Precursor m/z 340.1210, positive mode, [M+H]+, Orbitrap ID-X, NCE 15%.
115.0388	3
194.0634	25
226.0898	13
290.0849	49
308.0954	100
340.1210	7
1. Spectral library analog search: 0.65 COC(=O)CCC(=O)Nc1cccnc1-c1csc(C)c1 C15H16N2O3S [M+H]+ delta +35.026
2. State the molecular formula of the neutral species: C16H21NO5S
3. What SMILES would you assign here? COC(=O)c1c(NC(=O)CCCC(=O)O)sc2c1CCCCC2
